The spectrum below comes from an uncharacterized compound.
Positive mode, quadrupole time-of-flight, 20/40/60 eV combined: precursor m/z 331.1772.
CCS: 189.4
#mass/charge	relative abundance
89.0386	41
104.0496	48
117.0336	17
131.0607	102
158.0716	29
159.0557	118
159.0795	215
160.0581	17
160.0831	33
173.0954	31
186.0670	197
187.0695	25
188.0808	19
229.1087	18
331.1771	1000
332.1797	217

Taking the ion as [M+H]+, the neutral mass is 331.1772 - 1.0073 = 330.1699 Da.
Elemental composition C17H22N4O3 (+2.2 ppm, RDBE 9), picked from 39 formulas within 10 ppm.
The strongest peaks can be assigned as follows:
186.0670 C10H8N3O+, loss of C7H15NO2
104.0496 C7H6N+, loss of C10H17N3O3
89.0386 C7H5+, loss of C10H18N4O3
Substructure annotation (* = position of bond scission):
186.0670 *C(=O)c1ccc(-n2cncn2)c(C)c1
89.0386 *c1ccc(*)c(C)c1
Annotation: COCCC1COCCN1C(=O)c1ccc(-n2cncn2)c(C)c1, C17H22N4O3
